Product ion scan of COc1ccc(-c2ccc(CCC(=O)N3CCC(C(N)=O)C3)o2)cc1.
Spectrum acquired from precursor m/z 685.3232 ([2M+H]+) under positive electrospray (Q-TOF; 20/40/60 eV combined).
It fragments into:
s (30-100%) at m/z 343.1653 [C19H23N2O4+].
m (5-30%) at m/z 115.0875 [C5H11N2O+]	187.0763 [C12H11O2+]	201.0914 [C13H13O2+]	229.0853 [C14H13O3+].
w (0-5%) at m/z 98.0626	135.0468	227.0704 [C14H11O3+].
Collision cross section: 258.2
